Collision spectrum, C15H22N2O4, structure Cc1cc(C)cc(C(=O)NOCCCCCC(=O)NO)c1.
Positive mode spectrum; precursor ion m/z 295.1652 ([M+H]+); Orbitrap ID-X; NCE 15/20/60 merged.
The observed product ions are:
Dominant: m/z 105.070 133.065
Intermediate: m/z 79.054 115.075 123.080 130.086 262.144 295.166
Minor: m/z 69.070 103.054
